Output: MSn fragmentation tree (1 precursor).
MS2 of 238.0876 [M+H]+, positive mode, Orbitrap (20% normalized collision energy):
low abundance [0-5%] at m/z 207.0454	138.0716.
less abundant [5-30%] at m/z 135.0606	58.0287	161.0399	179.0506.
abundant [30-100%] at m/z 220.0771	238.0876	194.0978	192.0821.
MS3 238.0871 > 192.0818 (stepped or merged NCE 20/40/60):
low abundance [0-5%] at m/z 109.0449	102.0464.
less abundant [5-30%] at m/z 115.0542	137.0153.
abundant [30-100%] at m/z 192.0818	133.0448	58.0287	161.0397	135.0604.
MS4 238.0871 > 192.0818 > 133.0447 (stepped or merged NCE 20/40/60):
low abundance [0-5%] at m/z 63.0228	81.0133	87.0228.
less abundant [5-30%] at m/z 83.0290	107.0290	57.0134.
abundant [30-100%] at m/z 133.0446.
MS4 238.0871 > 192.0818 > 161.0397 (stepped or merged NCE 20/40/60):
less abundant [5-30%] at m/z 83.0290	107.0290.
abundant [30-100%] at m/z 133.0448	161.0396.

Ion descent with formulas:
C12H13FNO3+ -(CH2O2)-> C11H11FNO+ -(C2H5NO)-> C9H6F+
C12H13FNO3+ -(CH2O2)-> C11H11FNO+ -(CH5N)-> C10H6FO+
1. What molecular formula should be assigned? C12H12FNO3
2. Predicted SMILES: CN1C(=O)CC(C(=O)O)C1c1ccc(F)cc1
